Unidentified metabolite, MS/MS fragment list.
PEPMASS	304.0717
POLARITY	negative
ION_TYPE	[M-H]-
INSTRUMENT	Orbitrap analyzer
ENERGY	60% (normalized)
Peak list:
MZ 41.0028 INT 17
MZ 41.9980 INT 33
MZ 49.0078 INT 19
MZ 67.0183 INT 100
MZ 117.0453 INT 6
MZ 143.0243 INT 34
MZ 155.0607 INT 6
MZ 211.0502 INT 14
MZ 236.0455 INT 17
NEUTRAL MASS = 305.0800
PRECURSOR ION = C17H10N3O3-
FRAGMENTS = 67.0183 C4H3O-; 49.0078 C4H-; 41.9980 CNO-
DIAGNOSTIC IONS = 41.9980 = cyanate
FORMULA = C17H11N3O3
RDBE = 14
GROUPS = amide, benzene ring, pyridine, furan
SMILES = O=C(Nc1cccc(-c2nc3ncccc3o2)c1)c1ccco1
